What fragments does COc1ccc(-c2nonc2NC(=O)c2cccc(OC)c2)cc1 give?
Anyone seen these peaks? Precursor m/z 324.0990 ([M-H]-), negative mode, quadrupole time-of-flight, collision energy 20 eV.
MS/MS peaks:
M (5-30%) | 119.0507 [C8H7O-], 160.0287 [C8H4N2O2-]
S (above 30% of base peak) | 147.0568 [C8H7N2O-], 175.0514 [C9H7N2O2-], 191.0461, 324.0980 [C17H14N3O4-]
Ion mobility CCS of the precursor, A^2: 179.4
